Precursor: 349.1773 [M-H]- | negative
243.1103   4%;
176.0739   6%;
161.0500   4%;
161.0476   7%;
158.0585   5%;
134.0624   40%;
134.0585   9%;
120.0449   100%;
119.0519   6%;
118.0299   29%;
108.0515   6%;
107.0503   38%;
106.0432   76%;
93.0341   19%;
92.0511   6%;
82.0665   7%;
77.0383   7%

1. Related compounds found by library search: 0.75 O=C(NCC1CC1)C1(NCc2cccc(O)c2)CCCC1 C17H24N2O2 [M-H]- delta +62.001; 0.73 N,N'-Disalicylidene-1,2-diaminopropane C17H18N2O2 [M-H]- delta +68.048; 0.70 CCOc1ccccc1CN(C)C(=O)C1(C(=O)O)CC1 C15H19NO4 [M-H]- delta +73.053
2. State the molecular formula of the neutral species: C18H26N2O5
3. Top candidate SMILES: COCC1(C(=O)O)CCCN1CC(=O)N(C)Cc1ccccc1OC
4. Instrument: Bruker timsTOF Pro 2
5. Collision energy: 60 eV
6. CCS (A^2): 181.2
